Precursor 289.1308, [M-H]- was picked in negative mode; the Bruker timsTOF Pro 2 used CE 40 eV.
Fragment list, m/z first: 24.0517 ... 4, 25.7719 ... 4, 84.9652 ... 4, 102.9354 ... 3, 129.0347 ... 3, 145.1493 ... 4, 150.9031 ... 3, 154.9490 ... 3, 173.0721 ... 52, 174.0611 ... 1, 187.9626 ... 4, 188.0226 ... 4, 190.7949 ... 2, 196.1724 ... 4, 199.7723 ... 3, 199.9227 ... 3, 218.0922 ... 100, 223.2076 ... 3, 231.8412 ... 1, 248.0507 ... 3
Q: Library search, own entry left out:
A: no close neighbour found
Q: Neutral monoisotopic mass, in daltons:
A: 290.1379
Q: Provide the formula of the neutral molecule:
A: C14H18N4O3
Q: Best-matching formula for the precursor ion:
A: C14H17N4O3-
Q: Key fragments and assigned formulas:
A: 218.0922 C11H12N3O2-, 173.0721 C10H9N2O-
Q: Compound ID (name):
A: 3-ethyl-1-{2-[(2-methyl-1-oxo-2,3-dihydro-1H-isoindol-4-yl)amino]acetyl}urea
Q: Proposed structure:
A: CCNC(=O)NC(=O)CNc1cccc2c1CN(C)C2=O
